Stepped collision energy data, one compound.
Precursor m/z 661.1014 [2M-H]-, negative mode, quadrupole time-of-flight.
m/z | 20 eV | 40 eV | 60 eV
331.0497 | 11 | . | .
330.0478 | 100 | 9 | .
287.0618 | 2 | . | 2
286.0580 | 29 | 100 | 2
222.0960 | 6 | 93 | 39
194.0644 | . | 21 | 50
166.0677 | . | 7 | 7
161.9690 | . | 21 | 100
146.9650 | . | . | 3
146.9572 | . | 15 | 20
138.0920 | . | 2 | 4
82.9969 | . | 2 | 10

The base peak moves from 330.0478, C13H16NO5S2-, at the lowest energy to 161.9690, C4H4NO2S2-, at the highest.
- Which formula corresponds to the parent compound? C13H17NO5S2
- Give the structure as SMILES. O=C(O)c1cc(S(=O)(=O)N2CCC(C3(O)CC3)CC2)cs1
